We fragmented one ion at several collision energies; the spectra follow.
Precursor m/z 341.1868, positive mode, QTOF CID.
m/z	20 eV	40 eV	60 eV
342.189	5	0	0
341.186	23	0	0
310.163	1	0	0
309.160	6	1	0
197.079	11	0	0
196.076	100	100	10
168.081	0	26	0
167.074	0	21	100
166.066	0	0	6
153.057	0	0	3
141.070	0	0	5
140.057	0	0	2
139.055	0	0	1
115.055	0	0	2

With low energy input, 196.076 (C13H10NO+) is the prominent product ion; with high energy input, 167.074 (C12H9N+) is.
ADDUCT	[M+H]+
FRAGMENTS	196.076 C13H10NO+, 168.081 C12H10N+, 167.074 C12H9N+
FORMULA	C20H24N2O3
SMILES	COC1CC(COC)N(C(=O)c2cccc(-c3ccccn3)c2C)C1
